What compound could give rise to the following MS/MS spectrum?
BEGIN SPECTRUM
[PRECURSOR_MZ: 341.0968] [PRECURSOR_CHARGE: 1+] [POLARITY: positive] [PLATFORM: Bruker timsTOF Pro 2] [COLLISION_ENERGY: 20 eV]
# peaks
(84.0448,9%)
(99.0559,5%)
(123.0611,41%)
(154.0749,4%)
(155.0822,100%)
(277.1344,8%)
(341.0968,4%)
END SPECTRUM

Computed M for [M+H]+: 341.0968 - 1.0073 = 340.0895
Filtering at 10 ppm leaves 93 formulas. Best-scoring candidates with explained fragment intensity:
C15H17FN2O4S +0.6 ppm, 100%
C12H18F2N2O5S -2.7 ppm, 100%
C9H21N6O2PS2 -2.9 ppm, 100%
C10H18ClFN6O2S +3.2 ppm, 100%
C9H18FN6O3PS +3.7 ppm, 100%
Same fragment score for C15H17FN2O4S and C12H18F2N2O5S; reported formula C15H17FN2O4S (error +0.6 ppm, RDBE 8).
Subformula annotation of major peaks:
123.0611 C8H8F+, loss of C7H10N2O4S
99.0559 C4H7N2O+, loss of C11H11FO3S
84.0448 C4H6NO+, loss of C11H12FNO3S
For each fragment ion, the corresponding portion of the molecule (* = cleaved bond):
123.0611 *C(C)c1ccccc1F
99.0559 *Nc1cc(C)no1
84.0448 *c1cc(C)no1
This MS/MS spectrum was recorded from c1c(C)noc1NC(=O)C(C)S(=O)(=O)C(C)c1ccccc1F, which has the formula C15H17FN2O4S.
